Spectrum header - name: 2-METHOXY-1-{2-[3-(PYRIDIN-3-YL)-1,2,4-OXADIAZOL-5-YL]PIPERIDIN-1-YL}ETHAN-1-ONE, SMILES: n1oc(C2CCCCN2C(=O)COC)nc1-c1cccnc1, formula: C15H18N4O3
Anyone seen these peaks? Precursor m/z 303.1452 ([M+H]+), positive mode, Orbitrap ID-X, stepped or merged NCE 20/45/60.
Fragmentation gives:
303.145 100 C15H19N4O3+
156.102 7 C8H14NO2+
148.050 7 C7H6N3O+
139.086 8 C7H11N2O+
128.107 20 C7H14NO+
121.039 4 C6H5N2O+
105.044 41 C6H5N2+
98.096 17 C6H12N+
84.080 9 C5H10N+
82.065 7 C5H8N+
70.065 3 C4H8N+
45.033 18 C2H5O+
